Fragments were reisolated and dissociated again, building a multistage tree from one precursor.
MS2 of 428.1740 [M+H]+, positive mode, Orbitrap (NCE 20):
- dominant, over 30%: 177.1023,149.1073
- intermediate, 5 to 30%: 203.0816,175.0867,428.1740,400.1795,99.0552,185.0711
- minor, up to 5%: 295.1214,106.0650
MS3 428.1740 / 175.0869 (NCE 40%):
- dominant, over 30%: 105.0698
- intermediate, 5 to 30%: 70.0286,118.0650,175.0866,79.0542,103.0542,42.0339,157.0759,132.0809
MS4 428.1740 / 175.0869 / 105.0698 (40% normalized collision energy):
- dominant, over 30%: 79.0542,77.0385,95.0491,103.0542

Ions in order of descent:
C23H27ClN3O3+, minus C13H16ClNO2 gives C10H11N2O+
{"formula": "C23H26ClN3O3", "smiles": "O=C1NCCN(C(=O)NCC2(c3cccc(Cl)c3)CCOCC2)C1c1ccccc1"}
